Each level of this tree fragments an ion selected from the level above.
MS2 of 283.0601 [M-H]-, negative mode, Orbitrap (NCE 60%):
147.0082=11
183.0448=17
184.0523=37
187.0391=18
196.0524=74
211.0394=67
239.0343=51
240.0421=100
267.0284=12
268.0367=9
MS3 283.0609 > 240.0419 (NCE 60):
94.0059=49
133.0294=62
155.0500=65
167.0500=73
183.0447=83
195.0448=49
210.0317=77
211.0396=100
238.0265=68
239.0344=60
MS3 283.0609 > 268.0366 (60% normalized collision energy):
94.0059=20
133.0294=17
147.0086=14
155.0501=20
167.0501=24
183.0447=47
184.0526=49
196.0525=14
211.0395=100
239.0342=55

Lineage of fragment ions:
C16H11O5- -(C2H3O)-> C14H8O4-
C16H11O5- -(CH3)-> C15H8O5-
Q: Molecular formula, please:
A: C16H12O5
Q: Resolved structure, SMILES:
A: COc1cc2c(=O)c(-c3ccc(O)cc3)coc2cc1O
Q: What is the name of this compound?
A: Glycitein
Q: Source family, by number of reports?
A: Fabaceae
